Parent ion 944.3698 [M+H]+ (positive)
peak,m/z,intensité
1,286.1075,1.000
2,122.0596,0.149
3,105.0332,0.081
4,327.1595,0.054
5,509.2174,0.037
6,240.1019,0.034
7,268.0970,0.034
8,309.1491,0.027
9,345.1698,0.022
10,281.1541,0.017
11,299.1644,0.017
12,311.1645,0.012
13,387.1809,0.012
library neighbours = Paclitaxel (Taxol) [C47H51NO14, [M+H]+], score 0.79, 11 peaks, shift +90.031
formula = C50H57NO17
precursor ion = C50H58NO17+
fragments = 286.1075 C16H16NO4+; 268.0970 C16H14NO3+; 240.1019 C15H14NO2+; 122.0596 C7H8NO+; 105.0332 C7H5O+
class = Lipids and lipid-like molecules / Prenol lipids
smiles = CC(=O)OC12COC1CC(OC1OCC(O)C(O)C1O)C1(C)C(=O)C(O)C3=C(C)C(OC(=O)C(O)C(NC(=O)c4ccccc4)c4ccccc4)CC(O)(C(OC(=O)c4ccccc4)C21)C3(C)C
name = 10-Deacetyl-7-xylosyl Paclitaxel
instrument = Orbitrap ID-X
collision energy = NCE 15%
